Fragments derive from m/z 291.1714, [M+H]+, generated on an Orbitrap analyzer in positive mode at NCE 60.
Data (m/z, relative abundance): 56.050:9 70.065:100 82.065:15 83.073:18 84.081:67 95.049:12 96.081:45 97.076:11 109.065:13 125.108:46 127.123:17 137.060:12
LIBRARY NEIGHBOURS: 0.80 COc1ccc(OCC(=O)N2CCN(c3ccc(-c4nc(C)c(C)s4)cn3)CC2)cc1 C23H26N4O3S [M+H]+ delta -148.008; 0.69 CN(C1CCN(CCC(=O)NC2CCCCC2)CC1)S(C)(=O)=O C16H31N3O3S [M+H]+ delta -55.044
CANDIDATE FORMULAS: C9H22N8OS (+1.4 ppm), C14H27O4P (-2.0 ppm), C16H22N2O3 (+3.7 ppm); 7 CHNOPSFCl formulas within 5 ppm
FORMULA: C16H22N2O3
FRAGMENTS: 125.108 C7H13N2+; 84.081 C5H10N+; 70.065 C4H8N+
SMILES: COc1ccc(OCC(=O)N2CCN3CCCC3C2)cc1
